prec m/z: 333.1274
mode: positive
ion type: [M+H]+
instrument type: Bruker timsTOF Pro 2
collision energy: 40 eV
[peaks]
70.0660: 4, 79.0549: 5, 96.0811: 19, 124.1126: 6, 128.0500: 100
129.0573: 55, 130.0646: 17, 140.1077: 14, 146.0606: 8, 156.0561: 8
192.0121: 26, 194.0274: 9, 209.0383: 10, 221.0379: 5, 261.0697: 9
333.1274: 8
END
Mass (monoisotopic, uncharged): 332.1195
Composition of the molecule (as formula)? C17H20N2O3S
What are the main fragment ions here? 261.0697 C13H13N2O2S+; 194.0274 C9H8NO2S+; 192.0121 C9H6NO2S+; 140.1077 C8H14NO+; 130.0646 C9H8N+; 129.0573 C9H7N+; 128.0500 C9H6N+; 96.0811 C6H10N+
Note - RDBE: 9
Q: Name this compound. 8-{[2-(oxolan-2-yl)pyrrolidin-1-yl]sulfonyl}isoquinoline
Elucidated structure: O=S(=O)(c1cccc2ccncc12)N1CCCC1C1CCCO1
